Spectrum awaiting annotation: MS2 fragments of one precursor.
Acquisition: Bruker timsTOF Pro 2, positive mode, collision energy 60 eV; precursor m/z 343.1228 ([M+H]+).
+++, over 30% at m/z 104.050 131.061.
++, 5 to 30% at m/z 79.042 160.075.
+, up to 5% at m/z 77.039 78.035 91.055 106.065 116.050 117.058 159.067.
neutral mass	342.1150
precursor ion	C17H19N4O2S+
fragments	159.067 C8H7N4+; 79.042 C5H5N+
diagnostic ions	91.055 = benzyl/tropylium
formula	C17H18N4O2S
rdbe	11
groups	aniline nitrogen, sulfonamide, benzene ring, pyridine, pyrazole
smiles	c1cc(-c2cc(NS(=O)(=O)CC(C)c3ccccc3)[nH]n2)ccn1
